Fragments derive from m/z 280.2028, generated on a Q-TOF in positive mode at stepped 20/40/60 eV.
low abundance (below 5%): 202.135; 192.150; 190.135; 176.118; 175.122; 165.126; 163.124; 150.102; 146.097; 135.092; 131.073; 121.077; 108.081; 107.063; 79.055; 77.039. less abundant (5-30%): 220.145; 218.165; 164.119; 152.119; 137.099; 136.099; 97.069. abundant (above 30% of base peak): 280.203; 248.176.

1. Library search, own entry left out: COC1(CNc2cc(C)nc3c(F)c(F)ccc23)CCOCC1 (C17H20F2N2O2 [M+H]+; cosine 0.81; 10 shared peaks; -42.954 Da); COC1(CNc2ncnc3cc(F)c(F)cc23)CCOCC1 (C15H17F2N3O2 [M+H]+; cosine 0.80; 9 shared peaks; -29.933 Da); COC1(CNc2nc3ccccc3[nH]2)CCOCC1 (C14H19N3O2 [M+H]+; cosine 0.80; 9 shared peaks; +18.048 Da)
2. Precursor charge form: [M+H]+
3. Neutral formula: C15H25N3O2
4. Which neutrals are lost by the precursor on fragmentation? CH4O (methanol) to 248.176
5. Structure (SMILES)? CCc1cc(NCC2(OC)CCOCC2)nc(CC)n1
6. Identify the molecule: 2,6-diethyl-N-[(4-methoxyoxan-4-yl)methyl]pyrimidin-4-amine
